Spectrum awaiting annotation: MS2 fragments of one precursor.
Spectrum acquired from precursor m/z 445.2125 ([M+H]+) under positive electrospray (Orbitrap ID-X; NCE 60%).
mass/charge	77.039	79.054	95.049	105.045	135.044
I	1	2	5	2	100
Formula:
C27H28N2O4
Which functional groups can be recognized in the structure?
amide, methoxy, benzene ring, indole
Output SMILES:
CCOc1ccc(C(CNC(=O)c2ccccc2OC)c2c[nH]c3ccccc23)cc1OC
